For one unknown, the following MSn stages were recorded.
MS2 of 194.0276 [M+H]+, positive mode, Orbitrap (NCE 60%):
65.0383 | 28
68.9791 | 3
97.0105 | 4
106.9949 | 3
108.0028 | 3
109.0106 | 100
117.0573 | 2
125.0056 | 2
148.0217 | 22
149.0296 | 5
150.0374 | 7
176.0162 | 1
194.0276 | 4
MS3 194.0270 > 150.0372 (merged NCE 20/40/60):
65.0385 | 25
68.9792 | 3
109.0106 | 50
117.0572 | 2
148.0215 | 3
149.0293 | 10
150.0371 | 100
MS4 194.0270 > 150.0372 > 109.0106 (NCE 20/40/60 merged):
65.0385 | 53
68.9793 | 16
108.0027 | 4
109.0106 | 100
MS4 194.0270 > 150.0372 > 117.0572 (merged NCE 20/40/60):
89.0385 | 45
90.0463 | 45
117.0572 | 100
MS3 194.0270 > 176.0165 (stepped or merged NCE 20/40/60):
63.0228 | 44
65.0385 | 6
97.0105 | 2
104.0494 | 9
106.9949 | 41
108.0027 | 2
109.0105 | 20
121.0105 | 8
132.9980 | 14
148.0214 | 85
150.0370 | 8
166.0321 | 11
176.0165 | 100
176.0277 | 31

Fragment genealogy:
C9H8NO2S+ -(CO2)-> C8H8NS+ -(C2H3N)-> C6H5S+
C9H8NO2S+ -(CO2)-> C8H8NS+ -(HS)-> C8H7N+
C9H8NO2S+ -(H2O)-> C9H6NOS+
Which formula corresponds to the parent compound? C9H7NO2S
Elucidated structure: c1cc2nc(C)sc2cc1C(=O)O
